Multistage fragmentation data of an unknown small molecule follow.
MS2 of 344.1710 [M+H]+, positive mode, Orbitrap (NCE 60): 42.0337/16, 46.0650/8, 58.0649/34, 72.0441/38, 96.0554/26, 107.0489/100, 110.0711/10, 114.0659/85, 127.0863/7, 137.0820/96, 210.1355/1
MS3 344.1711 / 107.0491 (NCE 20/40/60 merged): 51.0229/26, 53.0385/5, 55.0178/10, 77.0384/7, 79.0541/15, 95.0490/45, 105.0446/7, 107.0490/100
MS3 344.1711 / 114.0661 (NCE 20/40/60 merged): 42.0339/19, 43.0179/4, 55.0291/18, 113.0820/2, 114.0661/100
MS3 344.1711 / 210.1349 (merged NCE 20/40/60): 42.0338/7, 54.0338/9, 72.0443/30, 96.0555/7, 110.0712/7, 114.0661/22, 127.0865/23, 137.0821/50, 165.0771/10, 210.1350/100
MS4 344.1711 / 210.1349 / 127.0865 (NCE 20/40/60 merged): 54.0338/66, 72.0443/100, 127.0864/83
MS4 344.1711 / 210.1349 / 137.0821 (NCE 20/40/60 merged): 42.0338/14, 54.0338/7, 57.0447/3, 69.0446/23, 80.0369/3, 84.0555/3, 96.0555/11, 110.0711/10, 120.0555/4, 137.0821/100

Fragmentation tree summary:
C17H22N5O3+, minus C10H15N5O2 gives C7H7O+
C17H22N5O3+, minus C8H6O2 gives C9H16N5O+, minus C3H5N3 gives C6H11N2O+
C17H22N5O3+, minus C8H6O2 gives C9H16N5O+, minus C3H7NO gives C6H9N4+
Formula: C17H21N5O3
Which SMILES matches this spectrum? Cc1nnc2n1CC(C(=O)N(C)C)N(C(=O)Cc1cccc(O)c1)C2
